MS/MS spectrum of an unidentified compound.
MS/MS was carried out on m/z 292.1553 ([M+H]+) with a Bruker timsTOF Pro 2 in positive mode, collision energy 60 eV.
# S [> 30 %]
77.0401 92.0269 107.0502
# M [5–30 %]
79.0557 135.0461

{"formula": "C16H21NO4", "groups": "ester; amide; methoxy; benzene ring; piperidine", "smiles": "CCOC(=O)C1CCN(C(=O)c2cccc(OC)c2)CC1"}
